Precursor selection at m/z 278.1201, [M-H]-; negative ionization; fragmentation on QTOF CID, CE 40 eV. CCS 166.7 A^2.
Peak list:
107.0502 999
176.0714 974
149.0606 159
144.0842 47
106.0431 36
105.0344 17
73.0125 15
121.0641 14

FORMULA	C15H21NO2S
SMILES	Cc1ccc(O)c(C(=O)N2CCSC(C)(C)CC2)c1
